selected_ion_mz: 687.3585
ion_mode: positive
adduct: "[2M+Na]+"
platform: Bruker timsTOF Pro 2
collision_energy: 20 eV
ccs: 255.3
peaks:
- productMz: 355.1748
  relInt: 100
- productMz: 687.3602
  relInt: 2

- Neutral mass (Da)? 332.1848
- Predicted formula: C17H24N4O3
- What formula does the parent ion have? C34H48N8NaO6+
- Can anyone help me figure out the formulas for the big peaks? 355.1748 C17H24N4NaO3+
